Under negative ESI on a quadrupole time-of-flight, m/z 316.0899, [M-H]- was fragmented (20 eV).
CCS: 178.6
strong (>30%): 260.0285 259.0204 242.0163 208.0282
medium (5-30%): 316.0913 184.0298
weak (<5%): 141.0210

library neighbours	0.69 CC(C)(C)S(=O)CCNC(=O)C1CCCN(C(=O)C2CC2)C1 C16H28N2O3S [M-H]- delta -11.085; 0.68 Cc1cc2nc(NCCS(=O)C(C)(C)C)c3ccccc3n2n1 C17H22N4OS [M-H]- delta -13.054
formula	C13H20ClN3O2S
fragments	260.0285 C9H11ClN3O2S-; 259.0204 C9H10ClN3O2S-; 242.0163 C9H9ClN3OS-; 184.0298 C7H7ClN3O-
smiles	CC(C)(C)S(=O)CCNC(=O)c1[nH]nc(C2CC2)c1Cl
